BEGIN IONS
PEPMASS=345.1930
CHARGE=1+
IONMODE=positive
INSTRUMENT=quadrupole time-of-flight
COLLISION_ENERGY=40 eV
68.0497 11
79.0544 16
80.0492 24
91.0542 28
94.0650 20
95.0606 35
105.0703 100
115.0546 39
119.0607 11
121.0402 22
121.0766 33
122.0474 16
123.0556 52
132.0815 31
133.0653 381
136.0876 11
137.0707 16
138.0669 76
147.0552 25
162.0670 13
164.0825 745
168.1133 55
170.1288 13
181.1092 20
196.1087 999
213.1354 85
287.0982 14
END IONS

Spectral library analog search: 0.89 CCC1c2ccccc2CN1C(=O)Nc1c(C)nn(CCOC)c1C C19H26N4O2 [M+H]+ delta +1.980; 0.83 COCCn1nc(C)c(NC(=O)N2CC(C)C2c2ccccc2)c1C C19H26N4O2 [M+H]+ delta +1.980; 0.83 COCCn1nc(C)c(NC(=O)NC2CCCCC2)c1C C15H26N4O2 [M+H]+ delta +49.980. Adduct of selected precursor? [M+H]+. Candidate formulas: C17H32Cl2F2 (+2.4 ppm), C18H24N4O3 (+2.6 ppm), C15H28ClF3N2O (+4.4 ppm), C17H28O7 (+6.5 ppm), C12H29ClN4O5 (+8.9 ppm); 42 CHNOPSFCl formulas within 10 ppm. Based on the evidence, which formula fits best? C18H24N4O3. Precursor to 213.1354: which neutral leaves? C9H8O. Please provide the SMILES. COCCn1nc(C)c(NC(=O)NC2c3ccccc3CC2O)c1C.
